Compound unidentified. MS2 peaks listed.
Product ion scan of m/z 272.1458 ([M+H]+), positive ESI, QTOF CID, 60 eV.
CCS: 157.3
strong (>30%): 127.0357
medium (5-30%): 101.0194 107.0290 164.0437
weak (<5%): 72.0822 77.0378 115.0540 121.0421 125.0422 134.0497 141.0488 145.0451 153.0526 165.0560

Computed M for [M+H]+: 272.1458 - 1.0073 = 271.1385
The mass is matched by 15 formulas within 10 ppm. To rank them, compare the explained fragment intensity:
C14H19F2NO2 +0.5 ppm, 85%
C8H21N3O7 +2.1 ppm, 64%
C9H17N7O3 -2.8 ppm, 64%
C9H22FN3O3S +7.1 ppm, 28%
Checked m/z 107.0290 again - fits C7H4F+ under C14H19F2NO2, nothing fits under C8H21N3O7.
With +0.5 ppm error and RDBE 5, C14H19F2NO2 fits the fragments better than the alternatives.
Reading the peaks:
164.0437 C10H6F2+, loss of C4H14NO2
145.0451 C10H6F+, loss of C4H14FNO2
127.0357 C7H5F2+, loss of C7H15NO2
107.0290 C7H4F+, loss of C7H16FNO2
72.0822 C4H10N+, loss of C10H10F2O2
Structural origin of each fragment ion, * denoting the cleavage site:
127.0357 *Cc1ccc(F)c(F)c1
72.0822 *NCC(*)(C)C
This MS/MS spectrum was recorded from CC(C)(O)CNC(=O)CCCc1ccc(F)c(F)c1, which has the formula C14H19F2NO2.
